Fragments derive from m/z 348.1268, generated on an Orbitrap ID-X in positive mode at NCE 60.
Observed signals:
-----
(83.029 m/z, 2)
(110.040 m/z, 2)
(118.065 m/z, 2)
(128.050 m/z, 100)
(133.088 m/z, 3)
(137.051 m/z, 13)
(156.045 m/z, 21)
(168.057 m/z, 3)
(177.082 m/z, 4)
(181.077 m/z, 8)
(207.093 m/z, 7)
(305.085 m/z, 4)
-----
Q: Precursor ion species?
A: [M+H]+
Q: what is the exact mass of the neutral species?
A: 347.1201
Q: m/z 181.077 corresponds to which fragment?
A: C9H10FN2O+
Q: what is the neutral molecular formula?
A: C18H19ClFN3O
Q: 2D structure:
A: Cc1cc(C(=O)N2CCN(c3cc(Cl)ccc3C)CC2)ncc1F
